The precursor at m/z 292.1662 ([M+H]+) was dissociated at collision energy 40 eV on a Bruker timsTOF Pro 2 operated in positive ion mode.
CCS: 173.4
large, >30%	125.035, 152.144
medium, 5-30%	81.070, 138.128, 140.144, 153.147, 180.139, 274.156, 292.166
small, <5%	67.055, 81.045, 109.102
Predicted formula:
C15H21N3O3
Elucidated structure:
O=C(O)c1cnn(CC(=O)N2CC3CCCCCC3C2)c1
